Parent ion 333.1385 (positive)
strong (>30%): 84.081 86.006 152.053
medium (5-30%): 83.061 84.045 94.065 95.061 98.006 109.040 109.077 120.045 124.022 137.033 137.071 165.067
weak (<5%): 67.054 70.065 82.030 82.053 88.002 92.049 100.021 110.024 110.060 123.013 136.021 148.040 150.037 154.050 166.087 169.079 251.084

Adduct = [M+H]+
Candidate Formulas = C11H23F2N2O5P (-0.1 ppm), C16H20N4O2S (+1.6 ppm), C23H21Cl (-5.9 ppm), C9H20F3N6O2P (-7.6 ppm); 64 CHNOPSFCl formulas within 10 ppm
Formula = C16H20N4O2S
Diagnostic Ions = 84.081 = tetrahydropyridinium (piperidine type)
Rdbe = 9
Groups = amide; piperidine; thiazole
Smiles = O=C(CCc1nc(C2CC2)no1)N1CCCCC1c1nccs1
Name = 3-(3-cyclopropyl-1,2,4-oxadiazol-5-yl)-1-[2-(1,3-thiazol-2-yl)piperidin-1-yl]propan-1-one
Instrument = Bruker timsTOF Pro 2
Collision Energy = 40 eV
Ccs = 171.8
